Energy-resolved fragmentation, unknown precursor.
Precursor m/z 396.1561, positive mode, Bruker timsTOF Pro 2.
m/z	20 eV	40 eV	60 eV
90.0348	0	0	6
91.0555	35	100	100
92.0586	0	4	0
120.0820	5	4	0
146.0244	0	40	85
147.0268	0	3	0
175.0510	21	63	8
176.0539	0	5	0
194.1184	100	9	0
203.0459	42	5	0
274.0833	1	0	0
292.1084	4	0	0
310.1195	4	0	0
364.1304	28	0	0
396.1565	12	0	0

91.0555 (C7H7+) becomes the base peak at high energy, while 194.1184 (C11H16NO2+) holds that role at low energy.
- How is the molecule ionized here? [M+H]+
- Identify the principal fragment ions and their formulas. 364.1304 C20H18N3O4+; 203.0459 C10H7N2O3+; 194.1184 C11H16NO2+; 175.0510 C9H7N2O2+; 146.0244 C8H4NO2+; 91.0555 C7H7+
- Neutral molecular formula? C21H21N3O5
- Annotated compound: methyl 3-[N-benzyl-2-(2,4-dioxo-1,2,3,4-tetrahydroquinazolin-3-yl)acetamido]propanoate
- Suggested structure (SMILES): COC(=O)CCN(Cc1ccccc1)C(=O)Cn1c(=O)[nH]c2ccccc2c1=O
